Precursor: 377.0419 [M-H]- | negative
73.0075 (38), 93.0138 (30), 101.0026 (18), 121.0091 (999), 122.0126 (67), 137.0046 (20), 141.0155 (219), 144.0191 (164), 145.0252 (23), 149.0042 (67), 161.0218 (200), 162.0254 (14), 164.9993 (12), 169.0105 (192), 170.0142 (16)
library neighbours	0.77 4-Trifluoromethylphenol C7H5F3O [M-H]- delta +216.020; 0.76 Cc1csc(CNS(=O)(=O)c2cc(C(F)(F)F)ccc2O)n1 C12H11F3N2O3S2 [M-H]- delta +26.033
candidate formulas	C11H11F5N2O7 (+1.4 ppm), C14H13F3N2O5S (-1.5 ppm), C20H11F5S (-2.6 ppm), C11H15ClN6O5S (-5.7 ppm), C21H12FO4P (+9.1 ppm); 196 CHNOPSFCl formulas within 10 ppm
formula	C14H13F3N2O5S
fragments	169.0105 C8H3F2O2-, 161.0218 C7H4F3O-, 149.0042 C8H2FO2-, 144.0191 C7H3F3-, 141.0155 C7H3F2O-
smiles	CCc1onc(C)c1NS(=O)(=O)c1ccc(C(=O)O)c(C(F)(F)F)c1
instrument	Bruker timsTOF Pro 2
collision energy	60 eV
ccs	173.9
